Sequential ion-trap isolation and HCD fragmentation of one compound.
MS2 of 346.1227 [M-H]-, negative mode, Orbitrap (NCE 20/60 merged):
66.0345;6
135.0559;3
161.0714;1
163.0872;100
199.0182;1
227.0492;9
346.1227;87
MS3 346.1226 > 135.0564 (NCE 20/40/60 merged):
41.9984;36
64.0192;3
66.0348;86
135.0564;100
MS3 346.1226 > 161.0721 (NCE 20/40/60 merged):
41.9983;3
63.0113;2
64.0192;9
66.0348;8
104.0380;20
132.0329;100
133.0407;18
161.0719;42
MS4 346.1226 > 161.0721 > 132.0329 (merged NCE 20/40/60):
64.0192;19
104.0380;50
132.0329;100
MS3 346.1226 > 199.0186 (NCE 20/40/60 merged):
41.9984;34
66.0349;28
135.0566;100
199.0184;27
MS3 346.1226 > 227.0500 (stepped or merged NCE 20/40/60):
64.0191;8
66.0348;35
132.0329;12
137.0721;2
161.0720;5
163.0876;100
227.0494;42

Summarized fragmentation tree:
C17H20N3O3S- -(C10H13NO2S)-> C7H7N2O-
C17H20N3O3S- -(C8H11NO2S)-> C9H9N2O- -(C2H5)-> C7H4N2O-
Question: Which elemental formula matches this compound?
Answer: C17H21N3O3S
Question: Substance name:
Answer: 2-ETHYL-N-(2-ETHYLPHENYL)-1-OXO-1H,2H,3H,4H-PYRROLO[1,2-A]PYRAZINE-7-SULFONAMIDE
Question: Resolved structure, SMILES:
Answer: CCc1ccccc1NS(=O)(=O)c1cc2n(c1)CCN(CC)C2=O
